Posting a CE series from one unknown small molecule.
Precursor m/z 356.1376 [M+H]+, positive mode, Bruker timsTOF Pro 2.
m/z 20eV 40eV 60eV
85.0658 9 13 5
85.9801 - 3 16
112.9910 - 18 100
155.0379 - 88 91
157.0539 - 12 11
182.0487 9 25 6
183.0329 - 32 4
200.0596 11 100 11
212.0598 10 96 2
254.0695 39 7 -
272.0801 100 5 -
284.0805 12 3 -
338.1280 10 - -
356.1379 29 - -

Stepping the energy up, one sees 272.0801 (C11H15ClN3O3+) lose its lead to 112.9910 (C4H2ClN2+).
1. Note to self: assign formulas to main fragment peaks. 338.1280 C16H21ClN3O3+, 284.0805 C12H15ClN3O3+, 272.0801 C11H15ClN3O3+, 254.0695 C11H13ClN3O2+, 212.0598 C9H11ClN3O+, 200.0596 C8H11ClN3O+, 183.0329 C8H8ClN2O+, 182.0487 C8H9ClN3+
2. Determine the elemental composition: C16H22ClN3O4
3. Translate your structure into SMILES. CC(C)c1ncc(Cl)c(C(=O)N(CCC(=O)O)C2CCOCC2)n1
4. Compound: 3-{1-[5-chloro-2-(propan-2-yl)pyrimidin-4-yl]-N-(oxan-4-yl)formamido}propanoic acid
